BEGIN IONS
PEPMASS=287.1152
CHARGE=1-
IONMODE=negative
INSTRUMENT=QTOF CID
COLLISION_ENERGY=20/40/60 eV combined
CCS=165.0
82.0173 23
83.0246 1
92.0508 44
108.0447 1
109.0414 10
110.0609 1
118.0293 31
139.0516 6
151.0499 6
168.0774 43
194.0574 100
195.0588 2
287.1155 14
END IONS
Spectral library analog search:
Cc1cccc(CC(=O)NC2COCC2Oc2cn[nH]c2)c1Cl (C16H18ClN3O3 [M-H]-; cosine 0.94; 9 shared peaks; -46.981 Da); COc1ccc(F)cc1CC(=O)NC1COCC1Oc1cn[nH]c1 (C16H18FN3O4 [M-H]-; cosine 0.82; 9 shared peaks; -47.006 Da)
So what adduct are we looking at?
[M-H]-
State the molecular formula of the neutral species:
C14H16N4O3
2D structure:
O=C(Cc1ccncc1)NC1COCC1Oc1cn[nH]c1
